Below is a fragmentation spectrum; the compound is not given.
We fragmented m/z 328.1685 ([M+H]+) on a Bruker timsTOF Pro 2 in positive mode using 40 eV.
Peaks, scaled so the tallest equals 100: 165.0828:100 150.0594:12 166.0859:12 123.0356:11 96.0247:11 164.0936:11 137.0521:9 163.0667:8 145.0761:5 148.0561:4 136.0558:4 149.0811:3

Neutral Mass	327.1608
Precursor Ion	C16H19FN7+
Formula	C16H18FN7
Groups	aniline nitrogen; pyridine; pyrrolidine; pyrimidine; aryl fluoride
Smiles	CCc1cc(NC2CCN(c3ncccc3F)C2)n2ncnc2n1
